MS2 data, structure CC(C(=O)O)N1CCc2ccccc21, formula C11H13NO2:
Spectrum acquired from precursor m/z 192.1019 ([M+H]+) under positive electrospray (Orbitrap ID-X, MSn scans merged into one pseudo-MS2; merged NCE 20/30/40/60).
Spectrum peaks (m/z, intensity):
mz,intensity
63.0228,22
65.0385,183
77.0385,30
79.0541,36
89.0385,62
90.0463,42
91.0541,612
95.0491,25
103.0542,23
117.0573,97
118.0650,999
119.0728,918
130.0651,62
131.0729,61
146.0963,403
192.1020,235
